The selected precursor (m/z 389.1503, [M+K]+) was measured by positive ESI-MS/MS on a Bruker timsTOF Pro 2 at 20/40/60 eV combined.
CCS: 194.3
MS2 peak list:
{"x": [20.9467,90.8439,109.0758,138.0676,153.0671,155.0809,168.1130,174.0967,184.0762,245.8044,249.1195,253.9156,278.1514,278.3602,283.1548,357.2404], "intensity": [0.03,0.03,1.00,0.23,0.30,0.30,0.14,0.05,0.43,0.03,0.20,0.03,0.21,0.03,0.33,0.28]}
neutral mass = 350.1855
precursor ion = C19H22KN6O+
fragments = 168.1130 C8H14N3O+; 138.0676 C6H13KN+; 109.0758 C6H9N2+
formula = C19H22N6O
rdbe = 12
groups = lactam; pyridine; pyrazole
smiles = CN1C(=O)CCC(CNc2ccnc3ccncc23)C1c1cnn(C)c1
